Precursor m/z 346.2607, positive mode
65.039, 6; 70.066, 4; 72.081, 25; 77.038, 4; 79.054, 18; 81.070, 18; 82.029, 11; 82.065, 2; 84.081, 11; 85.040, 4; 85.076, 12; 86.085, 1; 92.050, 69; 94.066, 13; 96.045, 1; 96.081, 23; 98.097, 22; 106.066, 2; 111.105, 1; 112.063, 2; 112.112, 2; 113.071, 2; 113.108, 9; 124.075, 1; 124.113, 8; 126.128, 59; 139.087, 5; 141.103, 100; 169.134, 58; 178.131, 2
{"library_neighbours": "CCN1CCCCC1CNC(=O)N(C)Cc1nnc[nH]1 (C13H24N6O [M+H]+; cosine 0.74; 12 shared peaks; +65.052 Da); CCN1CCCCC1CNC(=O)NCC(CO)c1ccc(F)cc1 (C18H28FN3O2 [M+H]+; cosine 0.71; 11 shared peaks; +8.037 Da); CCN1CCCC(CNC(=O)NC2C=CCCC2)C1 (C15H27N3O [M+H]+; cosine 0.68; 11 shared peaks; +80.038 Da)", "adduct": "[M+H]+", "formula": "C19H31N5O", "smiles": "CCN1CCCCC1CNC(=O)N1CCN(Cc2cccnc2)CC1", "instrument": "Bruker timsTOF Pro 2", "collision_energy": "60 eV", "ccs": "191.9"}
